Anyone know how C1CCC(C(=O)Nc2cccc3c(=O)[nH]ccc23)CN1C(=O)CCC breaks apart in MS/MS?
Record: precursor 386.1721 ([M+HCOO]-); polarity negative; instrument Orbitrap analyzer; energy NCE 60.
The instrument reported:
strong (>30%): 159.0567 [C9H7N2O-] 270.1259 [C15H16N3O2-]
medium (5-30%): 112.0770 [C6H10NO-] 171.0569 [C10H7N2O-]
weak (<5%): 41.9984 [CNO-] 85.0658 [C5H9O-] 86.0611 [C4H8NO-] 87.0450 98.0612 [C5H8NO-] 132.0458 [C8H6NO-] 252.1149 [C15H14N3O-]
